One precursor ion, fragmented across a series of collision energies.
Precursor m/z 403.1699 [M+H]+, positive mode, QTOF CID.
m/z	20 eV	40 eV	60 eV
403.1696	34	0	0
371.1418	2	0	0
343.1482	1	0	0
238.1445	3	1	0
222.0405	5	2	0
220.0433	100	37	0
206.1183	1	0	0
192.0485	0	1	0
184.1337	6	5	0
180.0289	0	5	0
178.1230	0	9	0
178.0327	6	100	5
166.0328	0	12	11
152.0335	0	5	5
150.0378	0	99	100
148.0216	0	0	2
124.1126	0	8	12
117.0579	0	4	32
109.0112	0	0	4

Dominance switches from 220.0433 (C11H10NO2S+) to 150.0378 (C8H8NS+) across the collision energy range.
FRAGMENTS: 220.0433 C11H10NO2S+; 178.0327 C9H8NOS+; 166.0328 C8H8NOS+; 150.0378 C8H8NS+; 124.1126 C8H14N+; 117.0579 C8H7N+
FORMULA: C21H26N2O4S
SMILES: COC(=O)C1CC2CCCCC2N1C(=O)CCN1C(=O)CSc2ccccc21
NAME: methyl 1-[3-(3-oxo-3,4-dihydro-2H-1,4-benzothiazin-4-yl)propanoyl]-octahydro-1H-indole-2-carboxylate
